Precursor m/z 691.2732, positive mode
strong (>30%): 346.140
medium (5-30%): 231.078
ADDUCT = [2M+H]+
FORMULA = C17H19N3O5
SMILES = CCc1nc(COc2ccc(C(=O)N3CCCC3C(=O)O)cc2)no1
INSTRUMENT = Bruker timsTOF Pro 2
COLLISION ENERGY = 20 eV
CCS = 255.8
